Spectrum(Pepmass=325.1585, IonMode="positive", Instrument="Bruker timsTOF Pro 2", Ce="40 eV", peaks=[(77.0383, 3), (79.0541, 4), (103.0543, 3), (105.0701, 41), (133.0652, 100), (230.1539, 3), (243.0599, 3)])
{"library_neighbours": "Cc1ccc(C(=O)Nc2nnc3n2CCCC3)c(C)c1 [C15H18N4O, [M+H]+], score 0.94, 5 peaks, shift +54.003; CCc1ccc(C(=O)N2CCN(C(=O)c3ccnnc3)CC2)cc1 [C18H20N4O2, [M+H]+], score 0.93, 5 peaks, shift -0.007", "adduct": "[M+H]+", "candidate_formulas": "C9H24N8OS2 (-0.7 ppm), C16H24N2O3S (+1.4 ppm), C9H21FN8O2S (+6.2 ppm), C16H27ClF2S (+6.8 ppm), C12H20N8OS (+9.7 ppm); 40 CHNOPSFCl formulas within 10 ppm", "formula": "C16H24N2O3S", "diagnostic_ions": "77.0383 = phenyl", "smiles": "Cc1ccc(C(=O)N2CCCCC2CNS(C)(=O)=O)c(C)c1", "name": "N-{[1-(2,4-dimethylbenzoyl)piperidin-2-yl]methyl}methanesulfonamide"}
